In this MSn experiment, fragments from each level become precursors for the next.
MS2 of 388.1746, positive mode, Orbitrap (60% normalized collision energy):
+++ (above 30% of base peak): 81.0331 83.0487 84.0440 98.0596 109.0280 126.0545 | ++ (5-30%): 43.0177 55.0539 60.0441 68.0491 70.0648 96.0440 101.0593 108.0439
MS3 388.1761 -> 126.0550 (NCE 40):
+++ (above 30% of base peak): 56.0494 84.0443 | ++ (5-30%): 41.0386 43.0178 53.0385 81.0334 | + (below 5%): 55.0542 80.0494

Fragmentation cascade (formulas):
C21H26NO6+ -(C15H18O4)-> C6H8NO2+
Q: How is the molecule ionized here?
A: [M+H]+
Q: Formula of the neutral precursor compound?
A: C21H25NO6
Q: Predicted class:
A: Pyranodioxins
Q: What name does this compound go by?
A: N-[8-hydroxy-2,2-dimethyl-6-(1-naphthyloxy)hexahydropyrano[3,2-d][1,3]dioxin-7-yl]acetamide
Q: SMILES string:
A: CC(=O)NC1C(Oc2cccc3ccccc23)OC2COC(C)(C)OC2C1O
